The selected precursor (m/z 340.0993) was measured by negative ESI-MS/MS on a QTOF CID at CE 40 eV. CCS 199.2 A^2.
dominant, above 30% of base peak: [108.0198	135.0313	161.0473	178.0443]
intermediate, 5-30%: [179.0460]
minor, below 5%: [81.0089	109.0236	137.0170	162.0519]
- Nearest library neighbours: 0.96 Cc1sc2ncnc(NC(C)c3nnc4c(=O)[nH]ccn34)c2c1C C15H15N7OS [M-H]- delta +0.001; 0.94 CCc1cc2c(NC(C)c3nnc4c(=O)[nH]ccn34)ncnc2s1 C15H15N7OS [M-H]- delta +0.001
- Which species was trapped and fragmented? [M-H]-
- Candidate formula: C15H15N7OS
- Major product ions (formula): 178.0443 C8H8N3S-, 161.0473 C7H5N4O-, 135.0313 C5H3N4O-
- Please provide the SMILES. Cc1nc(NC(C)c2nnc3c(=O)[nH]ccn23)c2c(C)csc2n1
